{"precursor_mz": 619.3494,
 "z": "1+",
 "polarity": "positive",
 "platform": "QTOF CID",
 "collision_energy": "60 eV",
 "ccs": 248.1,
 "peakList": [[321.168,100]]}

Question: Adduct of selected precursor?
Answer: [2M+Na]+
Question: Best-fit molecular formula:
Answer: C17H22N4O
Question: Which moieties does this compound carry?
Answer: amide; tertiary amine; benzene ring; pyrazole
Question: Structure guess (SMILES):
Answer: CCN(C(=O)CN1Cc2c[nH]nc2C(C)C1)c1ccccc1
